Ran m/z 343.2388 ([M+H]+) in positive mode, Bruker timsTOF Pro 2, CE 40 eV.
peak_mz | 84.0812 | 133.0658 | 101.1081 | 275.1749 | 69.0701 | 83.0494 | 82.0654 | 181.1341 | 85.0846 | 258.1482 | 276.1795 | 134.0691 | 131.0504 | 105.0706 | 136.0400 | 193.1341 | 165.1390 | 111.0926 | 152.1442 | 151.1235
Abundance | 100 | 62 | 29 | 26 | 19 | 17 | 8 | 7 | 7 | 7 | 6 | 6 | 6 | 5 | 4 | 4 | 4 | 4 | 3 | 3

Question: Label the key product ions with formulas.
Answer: 275.1749 C16H23N2O2+; 181.1341 C10H17N2O+; 133.0658 C9H9O+; 101.1081 C5H13N2+; 84.0812 C5H10N+; 83.0494 C5H7O+; 82.0654 C5H8N+; 69.0701 C5H9+
Question: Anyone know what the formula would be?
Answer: C21H30N2O2
Question: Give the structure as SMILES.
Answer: CC(C)=CCN1CCC(NC(=O)CC2CCOc3ccccc32)CC1
